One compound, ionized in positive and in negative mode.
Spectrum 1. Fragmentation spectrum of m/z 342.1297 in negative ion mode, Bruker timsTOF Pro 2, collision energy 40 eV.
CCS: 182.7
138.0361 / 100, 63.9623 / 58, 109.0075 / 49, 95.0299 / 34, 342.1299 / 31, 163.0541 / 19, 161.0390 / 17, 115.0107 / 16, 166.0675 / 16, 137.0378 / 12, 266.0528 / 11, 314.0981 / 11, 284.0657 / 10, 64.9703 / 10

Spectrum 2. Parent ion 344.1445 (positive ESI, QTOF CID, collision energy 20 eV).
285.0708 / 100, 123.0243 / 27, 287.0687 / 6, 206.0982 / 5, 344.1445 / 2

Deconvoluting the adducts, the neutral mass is 343.1370 from 342.1297 as [M-H]-; 343.1372 from 344.1445 as [M+H]+.
Formula	C15H22FN3O3S
Fragments	from the [M-H]- precursor, 163.0541 C5H11N2O2S-; 138.0361 C7H5FNO-; 109.0075 CH5N2O2S-; 95.0299 C6H4F-; 63.9623 O2S-
Smiles	CCN(C)S(=O)(=O)NC1CCN(C(=O)c2ccccc2F)CC1
